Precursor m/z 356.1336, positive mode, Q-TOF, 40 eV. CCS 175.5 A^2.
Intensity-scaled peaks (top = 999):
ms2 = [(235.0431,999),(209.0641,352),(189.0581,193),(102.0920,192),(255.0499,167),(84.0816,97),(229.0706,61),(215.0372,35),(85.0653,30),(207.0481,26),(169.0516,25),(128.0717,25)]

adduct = [M+H]+
neutral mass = 355.1256
precursor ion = C15H17F3N5O2+
formula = C15H16F3N5O2
rdbe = 9
groups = alcohol; urea; pyridine; pyrrolidine; pyrazole; trifluoromethyl
smiles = O=C(Nc1ccn(-c2ncccc2C(F)(F)F)n1)N1CCCC1CO
name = (2S)-2-(hydroxymethyl)-N-{1-[3-(trifluoromethyl)pyridin-2-yl]-1H-pyrazol-3-yl}pyrrolidine-1-carboxamide
